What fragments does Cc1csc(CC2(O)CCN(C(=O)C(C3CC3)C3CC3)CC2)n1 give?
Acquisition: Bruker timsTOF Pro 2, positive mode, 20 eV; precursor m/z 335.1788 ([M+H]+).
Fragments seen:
95.086:16 123.081:6 166.069:89 178.069:36 193.080:8 195.095:100 213.106:10 221.075:31 222.149:20 239.086:16 317.169:35 335.179:50
CCS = 178.7
